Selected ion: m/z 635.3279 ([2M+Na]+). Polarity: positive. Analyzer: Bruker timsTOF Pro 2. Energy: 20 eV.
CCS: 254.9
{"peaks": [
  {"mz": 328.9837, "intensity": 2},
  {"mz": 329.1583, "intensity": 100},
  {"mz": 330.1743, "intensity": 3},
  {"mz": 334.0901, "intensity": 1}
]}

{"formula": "C15H22N4O3", "fragments": "329.1583 C15H22N4NaO3+", "rdbe": "7"}
